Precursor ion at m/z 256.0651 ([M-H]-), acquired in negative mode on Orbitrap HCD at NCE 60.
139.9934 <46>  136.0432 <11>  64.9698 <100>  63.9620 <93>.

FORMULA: C11H15NO4S
FRAGMENTS: 139.9934 C6H4O2S-; 136.0432 C4H10NO2S-; 64.9698 HO2S-; 63.9620 O2S-
CLASS: Benzene and substituted derivatives / Benzenesulfonamides
SMILES: CCN(CC)S(=O)(=O)c1ccc(C(=O)O)cc1
NAME: Etebenecid
